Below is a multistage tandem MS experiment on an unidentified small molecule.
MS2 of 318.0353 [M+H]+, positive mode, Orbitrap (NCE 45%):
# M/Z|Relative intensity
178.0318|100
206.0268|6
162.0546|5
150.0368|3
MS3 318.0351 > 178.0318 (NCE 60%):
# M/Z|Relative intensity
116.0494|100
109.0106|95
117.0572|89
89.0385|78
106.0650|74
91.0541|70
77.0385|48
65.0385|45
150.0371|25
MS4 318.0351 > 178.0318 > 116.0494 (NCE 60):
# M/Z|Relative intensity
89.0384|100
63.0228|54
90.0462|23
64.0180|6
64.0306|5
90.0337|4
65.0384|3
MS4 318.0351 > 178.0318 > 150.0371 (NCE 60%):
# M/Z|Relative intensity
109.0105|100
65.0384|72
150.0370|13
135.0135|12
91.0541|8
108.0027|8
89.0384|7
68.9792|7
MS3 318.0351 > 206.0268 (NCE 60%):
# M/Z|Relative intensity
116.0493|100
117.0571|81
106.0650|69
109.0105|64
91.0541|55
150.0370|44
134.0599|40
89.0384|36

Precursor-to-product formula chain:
C16H13ClNO2S+ -(C7H5ClO)-> C9H8NOS+ -(CH2OS)-> C8H6N+
C16H13ClNO2S+ -(C7H5ClO)-> C9H8NOS+ -(CO)-> C8H8NS+
C16H13ClNO2S+ -(C6H5Cl)-> C10H8NO2S+
Formula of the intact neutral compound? C16H12ClNO2S
Proposed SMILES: Cn1c(=O)c(Sc2ccc(Cl)cc2)c(O)c2ccccc21
